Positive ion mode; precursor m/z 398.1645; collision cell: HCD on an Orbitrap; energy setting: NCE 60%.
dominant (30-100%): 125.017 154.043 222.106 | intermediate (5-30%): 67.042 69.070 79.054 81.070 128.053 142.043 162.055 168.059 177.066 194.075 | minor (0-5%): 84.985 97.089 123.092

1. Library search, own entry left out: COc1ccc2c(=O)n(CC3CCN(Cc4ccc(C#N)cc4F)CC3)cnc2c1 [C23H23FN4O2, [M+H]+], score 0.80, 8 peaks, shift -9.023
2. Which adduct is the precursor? [M+H]+
3. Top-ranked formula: C20H23N5O2S
4. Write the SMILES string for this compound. COc1ccc2c(=O)n(CC3CCN(c4nnc(C5CC5)s4)CC3)cnc2c1
5. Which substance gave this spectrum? 3-{[1-(5-cyclopropyl-1,3,4-thiadiazol-2-yl)piperidin-4-yl]methyl}-7-methoxy-3,4-dihydroquinazolin-4-one
